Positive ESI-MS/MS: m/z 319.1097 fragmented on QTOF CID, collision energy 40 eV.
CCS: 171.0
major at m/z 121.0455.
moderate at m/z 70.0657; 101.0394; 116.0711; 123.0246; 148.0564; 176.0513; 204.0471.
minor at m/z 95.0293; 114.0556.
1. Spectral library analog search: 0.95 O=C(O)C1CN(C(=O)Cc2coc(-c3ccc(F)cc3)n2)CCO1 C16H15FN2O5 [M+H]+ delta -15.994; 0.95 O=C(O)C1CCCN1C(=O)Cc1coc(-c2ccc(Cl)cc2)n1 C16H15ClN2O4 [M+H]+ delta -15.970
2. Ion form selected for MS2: [M+H]+
3. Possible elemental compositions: C16H15FN2O4 (+2.6 ppm), C11H21F2O6P (-6.2 ppm), C7H14F4N8S (+8.2 ppm), C13H15N6O2P (+9.5 ppm); 67 CHNOPSFCl formulas within 10 ppm
4. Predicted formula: C16H15FN2O4
5. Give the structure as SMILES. O=C(O)C1CCCN1C(=O)Cc1coc(-c2ccc(F)cc2)n1
